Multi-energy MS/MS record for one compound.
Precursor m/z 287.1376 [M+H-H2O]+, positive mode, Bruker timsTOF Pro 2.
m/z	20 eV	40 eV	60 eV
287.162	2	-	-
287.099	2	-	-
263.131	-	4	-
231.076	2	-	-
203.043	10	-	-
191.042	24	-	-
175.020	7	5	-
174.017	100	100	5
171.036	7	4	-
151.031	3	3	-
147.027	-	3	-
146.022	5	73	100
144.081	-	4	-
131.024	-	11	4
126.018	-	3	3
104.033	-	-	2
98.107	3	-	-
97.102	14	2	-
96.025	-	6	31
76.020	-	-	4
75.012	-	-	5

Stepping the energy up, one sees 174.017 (C7H3F3NO+) lose its lead to 146.022 (C6H3F3N+).
FORMULA: C14H19F3N2O2
SMILES: CCC(C)(CNC(=O)c1cccnc1C(F)(F)F)C(C)O
